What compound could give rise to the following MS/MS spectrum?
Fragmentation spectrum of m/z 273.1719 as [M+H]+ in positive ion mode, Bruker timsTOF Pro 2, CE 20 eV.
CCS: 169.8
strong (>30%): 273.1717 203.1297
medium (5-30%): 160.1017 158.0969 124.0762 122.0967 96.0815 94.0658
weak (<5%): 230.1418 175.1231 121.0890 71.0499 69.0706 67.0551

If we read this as [M+H]+, the neutral should be 273.1719 - 1.0073 = 272.1646 Da.
Q: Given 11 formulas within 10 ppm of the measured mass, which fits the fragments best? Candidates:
C13H25N2O2P -2.7 ppm, 50%
C15H20N4O +3.4 ppm, 65%
C8H17FN10 +9.0 ppm, 51%
Going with C15H20N4O here - most fragments fit it, +3.4 ppm off, RDBE 8.
Candidate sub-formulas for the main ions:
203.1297 C11H15N4+, loss of C4H6O
122.0967 C8H12N+, loss of C7H9N3O
121.0890 C8H11N+, loss of C7H10N3O
71.0499 C4H7O+, loss of C11H14N4
Note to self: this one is Cc1cccc(C)c1NCc1cn(C2CCOC2)nn1, C15H20N4O.
